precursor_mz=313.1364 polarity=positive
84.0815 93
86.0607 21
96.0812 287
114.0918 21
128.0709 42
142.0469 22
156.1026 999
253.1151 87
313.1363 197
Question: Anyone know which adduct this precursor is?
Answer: [M+H]+
Question: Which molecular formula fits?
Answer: C15H18F2N2O3
Question: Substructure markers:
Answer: 84.0815 = tetrahydropyridinium (piperidine type)
Question: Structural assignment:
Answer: O=C(O)CCN1CCCCC1C(=O)Nc1cc(F)cc(F)c1
Question: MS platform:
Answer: Bruker timsTOF Pro 2
Question: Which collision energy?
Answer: 20/40/60 eV combined
Question: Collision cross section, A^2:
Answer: 173.5
